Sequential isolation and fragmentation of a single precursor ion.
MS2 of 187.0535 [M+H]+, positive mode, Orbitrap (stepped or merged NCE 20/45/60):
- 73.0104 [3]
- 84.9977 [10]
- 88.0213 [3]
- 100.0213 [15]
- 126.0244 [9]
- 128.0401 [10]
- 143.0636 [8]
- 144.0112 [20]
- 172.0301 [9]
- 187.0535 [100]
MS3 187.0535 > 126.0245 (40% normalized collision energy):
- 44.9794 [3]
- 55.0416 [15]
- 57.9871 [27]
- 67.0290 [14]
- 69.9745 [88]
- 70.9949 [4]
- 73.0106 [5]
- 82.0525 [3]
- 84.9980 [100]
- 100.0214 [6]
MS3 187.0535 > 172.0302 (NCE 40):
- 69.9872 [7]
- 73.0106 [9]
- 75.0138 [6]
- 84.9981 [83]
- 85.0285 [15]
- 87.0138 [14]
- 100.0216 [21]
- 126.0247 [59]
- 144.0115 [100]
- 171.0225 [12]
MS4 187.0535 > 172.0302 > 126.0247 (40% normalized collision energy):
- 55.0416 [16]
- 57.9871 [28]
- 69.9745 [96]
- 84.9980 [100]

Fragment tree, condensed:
C7H11N2O2S+ -(C2H5O2)-> C5H6N2S+
C7H11N2O2S+ -(CH3)-> C6H8N2O2S+ -(CH2O2)-> C5H6N2S+
Question: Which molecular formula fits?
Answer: C7H10N2O2S
Question: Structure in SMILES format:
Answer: Cc1nc(N(C)C)sc1C(=O)O
